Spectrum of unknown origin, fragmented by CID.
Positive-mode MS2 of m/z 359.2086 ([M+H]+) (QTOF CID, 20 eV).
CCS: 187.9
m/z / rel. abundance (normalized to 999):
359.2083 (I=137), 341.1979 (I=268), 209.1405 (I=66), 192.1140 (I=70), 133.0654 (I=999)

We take [M+H]+, so the intact neutral weighs 359.2086 - 1.0073 = 358.2013 Da.
Within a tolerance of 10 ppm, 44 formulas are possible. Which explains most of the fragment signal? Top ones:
C12H26N10OS +0.4 ppm, 100%
C16H27FN4O4 -0.9 ppm, 100%
C17H31N2O4P -2.3 ppm, 100%
C19H26N4O3 +2.3 ppm, 100%
Fragment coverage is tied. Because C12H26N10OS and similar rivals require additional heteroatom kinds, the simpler C19H26N4O3 is chosen (+2.3 ppm; RDBE 9).
Main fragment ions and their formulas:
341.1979 C19H25N4O2+, loss of water (H2O)
209.1405 C10H17N4O+, loss of C9H10O2
192.1140 C10H14N3O+, loss of C9H13NO2
133.0654 C9H9O+, loss of C10H18N4O2
Structural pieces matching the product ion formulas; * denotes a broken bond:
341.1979 *C1CC(c2nn(C)c(=O)n2C)CC1CNC(=O)c1ccccc1CC
209.1405 *NCC1CC(c2nn(C)c(=O)n2C)CC1*
192.1140 *CC1CC(c2nn(C)c(=O)n2C)CC1*
133.0654 *C(=O)c1ccccc1CC
Final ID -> CCc1ccccc1C(=O)NCC1CC(c2nn(C)c(=O)n2C)CC1O | C19H26N4O3
